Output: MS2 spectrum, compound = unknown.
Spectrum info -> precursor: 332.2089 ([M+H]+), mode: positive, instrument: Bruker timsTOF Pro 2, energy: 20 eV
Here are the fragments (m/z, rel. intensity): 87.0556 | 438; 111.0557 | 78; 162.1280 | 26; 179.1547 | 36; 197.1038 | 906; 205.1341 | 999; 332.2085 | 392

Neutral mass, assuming [M+H]+: 332.2089 - 1.0073 = 331.2016 Da.
The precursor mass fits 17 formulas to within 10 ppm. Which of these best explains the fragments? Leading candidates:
C17H25N5O2 +2.4 ppm, 100%
C12H26ClN9 +5.0 ppm, 100%
C12H23F2N9 -8.5 ppm, 100%
C15H24F3N5 +9.8 ppm, 100%
The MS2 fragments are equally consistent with C17H25N5O2 and with C12H26ClN9; C17H25N5O2 is the formula (+2.4 ppm, RDBE 8).
Fragment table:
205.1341 C12H17N2O+, loss of C5H9N3O
197.1038 C8H13N4O2+, loss of C9H13N
179.1547 C11H19N2+, loss of C6H7N3O2
111.0557 C5H7N2O+, loss of C12H19N3O
87.0556 C3H7N2O+, loss of C14H19N3O
Interpreted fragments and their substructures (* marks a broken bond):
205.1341 *C(=O)NCCN(CC)c1ccccc1C
197.1038 *CCNC(=O)NCCc1nc(C)no1
179.1547 *NCCN(CC)c1ccccc1C
111.0557 *CCc1nc(C)no1
Solution: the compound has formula C17H25N5O2 and SMILES CCN(CCNC(=O)NCCc1nc(C)no1)c1ccccc1C.
